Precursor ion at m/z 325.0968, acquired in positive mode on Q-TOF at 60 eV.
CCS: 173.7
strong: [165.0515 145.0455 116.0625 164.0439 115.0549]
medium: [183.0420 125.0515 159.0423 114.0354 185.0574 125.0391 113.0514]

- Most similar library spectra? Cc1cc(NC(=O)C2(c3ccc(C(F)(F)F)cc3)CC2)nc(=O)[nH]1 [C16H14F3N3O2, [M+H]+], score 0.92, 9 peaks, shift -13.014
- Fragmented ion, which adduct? [M+H]+
- Formula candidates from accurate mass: C16H12F4N2O (+2.9 ppm), C9H20F3N2O3PS (+3.4 ppm), C14H17FN4S2 (+5.1 ppm), C15H17ClN2O4 (+5.7 ppm); 72 CHNOPSFCl formulas within 10 ppm
- Formula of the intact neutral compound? C16H12F4N2O
- Structure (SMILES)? Fc1cnccc1NC(=O)C1(c2ccc(C(F)(F)F)cc2)CC1
